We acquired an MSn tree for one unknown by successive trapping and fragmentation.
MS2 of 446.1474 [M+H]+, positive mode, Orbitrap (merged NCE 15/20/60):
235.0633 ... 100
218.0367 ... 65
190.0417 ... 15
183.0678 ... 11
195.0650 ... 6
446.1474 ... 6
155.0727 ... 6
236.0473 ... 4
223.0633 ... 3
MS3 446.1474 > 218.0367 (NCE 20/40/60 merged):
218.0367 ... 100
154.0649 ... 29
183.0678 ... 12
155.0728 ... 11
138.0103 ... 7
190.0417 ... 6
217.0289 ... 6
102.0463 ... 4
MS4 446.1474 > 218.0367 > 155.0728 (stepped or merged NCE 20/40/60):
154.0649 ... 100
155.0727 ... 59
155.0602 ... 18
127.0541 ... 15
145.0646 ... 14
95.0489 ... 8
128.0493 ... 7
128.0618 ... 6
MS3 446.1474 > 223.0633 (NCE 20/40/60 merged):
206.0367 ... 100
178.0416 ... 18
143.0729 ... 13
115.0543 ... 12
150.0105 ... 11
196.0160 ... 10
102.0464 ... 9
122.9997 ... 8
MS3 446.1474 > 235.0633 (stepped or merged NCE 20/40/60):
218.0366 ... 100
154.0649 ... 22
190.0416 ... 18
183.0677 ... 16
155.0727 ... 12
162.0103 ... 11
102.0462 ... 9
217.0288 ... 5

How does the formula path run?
C22H25ClN3O5+ -(C10H16N2O4)-> C12H9ClNO+ -(CClO)-> C11H9N+
C22H25ClN3O5+ -(C11H13NO4)-> C11H12ClN2O+
C22H25ClN3O5+ -(C10H13NO4)-> C12H12ClN2O+
FORMULA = C22H24ClN3O5
CLASS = Piperidines
SMILES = COc1cc(C(=O)N2CCC3(CC2)NC(=O)c2ccc(Cl)cc2N3)cc(OC)c1OC
NAME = 7'-CHLORO-1-(3,4,5-TRIMETHOXYBENZOYL)-3',4'-DIHYDRO-1'H-SPIRO[PIPERIDINE-4,2'-QUINAZOLIN]-4'-ONE
